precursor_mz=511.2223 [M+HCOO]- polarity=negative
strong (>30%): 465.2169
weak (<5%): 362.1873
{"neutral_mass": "466.2241", "formula": "C23H27FN8O2", "precursor_ion": "C24H28FN8O4-", "fragments": "465.2169 C23H26FN8O2-", "smiles": "O=C(Nc1ccc(F)c(NC(=O)C2CCCCC2)c1)C1CCN(c2ccc3nnnn3n2)CC1", "instrument": "Orbitrap ID-X", "collision_energy": "20% (normalized)"}
